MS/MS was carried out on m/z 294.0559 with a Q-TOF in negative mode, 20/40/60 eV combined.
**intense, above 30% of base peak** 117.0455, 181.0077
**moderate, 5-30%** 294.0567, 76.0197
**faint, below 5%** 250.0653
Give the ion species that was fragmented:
[M-H]-
Molecular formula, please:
C12H13N3O4S
Structure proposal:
Cc1ncc(S(=O)(=O)N2CCCC2C(=O)O)cc1C#N
